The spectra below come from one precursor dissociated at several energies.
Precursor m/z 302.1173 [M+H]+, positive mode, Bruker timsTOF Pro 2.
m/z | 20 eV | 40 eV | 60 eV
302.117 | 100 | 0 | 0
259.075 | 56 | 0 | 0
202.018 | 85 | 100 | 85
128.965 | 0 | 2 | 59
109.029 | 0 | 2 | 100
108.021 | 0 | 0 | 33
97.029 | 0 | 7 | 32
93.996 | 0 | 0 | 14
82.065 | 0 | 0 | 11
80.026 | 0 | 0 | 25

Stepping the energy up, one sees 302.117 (C12H20N3O4S+) lose its lead to 109.029 (C6H5O2+).
Fragment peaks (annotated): 259.075 C10H15N2O4S+; 202.018 C7H8NO4S+; 109.029 C6H5O2+; 93.996 CH4NO2S+; 82.065 C5H8N+. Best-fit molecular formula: C12H19N3O4S. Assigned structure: N1(C(=O)c2cc(S(=O)(=O)NC)oc2C)CCCNCC1.
